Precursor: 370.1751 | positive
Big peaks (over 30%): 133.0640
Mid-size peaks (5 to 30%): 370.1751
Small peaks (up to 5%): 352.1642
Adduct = [M+H]+
Formula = C20H23N3O4
Rdbe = 11
Smiles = Cc1ccc(C(=O)Nc2cc(C(=O)N3CCOCC3)cn(C)c2=O)cc1C
Instrument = Orbitrap ID-X
Collision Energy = NCE 20%
